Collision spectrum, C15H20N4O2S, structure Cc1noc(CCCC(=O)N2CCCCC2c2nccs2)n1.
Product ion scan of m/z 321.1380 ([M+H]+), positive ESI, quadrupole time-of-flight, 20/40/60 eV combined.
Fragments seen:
83.025,2
84.081,37
86.007,14
97.077,3
125.071,10
152.053,3
153.066,100
169.080,25
321.139,27
CCS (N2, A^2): 167.9
